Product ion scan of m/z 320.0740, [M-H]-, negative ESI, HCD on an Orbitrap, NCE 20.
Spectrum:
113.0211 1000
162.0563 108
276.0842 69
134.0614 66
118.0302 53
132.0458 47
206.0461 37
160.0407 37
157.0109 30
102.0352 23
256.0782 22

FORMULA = C16H13F2NO4
SMILES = COc1cc(CNC(=O)c2cc(F)ccc2F)ccc1C(=O)O
